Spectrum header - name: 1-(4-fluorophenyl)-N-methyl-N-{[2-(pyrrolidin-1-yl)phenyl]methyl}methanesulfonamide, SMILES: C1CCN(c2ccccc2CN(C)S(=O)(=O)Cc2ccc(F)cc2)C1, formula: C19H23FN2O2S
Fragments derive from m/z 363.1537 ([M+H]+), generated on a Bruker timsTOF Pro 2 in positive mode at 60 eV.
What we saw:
65.0384 <0.02>
83.0289 <0.05>
91.0543 <0.57> = C7H7+
106.0650 <0.03> = C7H8N+
109.0451 <0.35> = C7H6F+
117.0574 <0.16> = C8H7N+
118.0653 <0.66> = C8H8N+
130.0655 <0.12> = C9H8N+
131.0744 <0.08>
132.0809 <0.05> = C9H10N+
143.0732 <0.07> = C10H9N+
144.0804 <0.07> = C10H10N+
145.0886 <0.06> = C10H11N+
158.0970 <0.21> = C11H12N+
160.1127 <1.00>
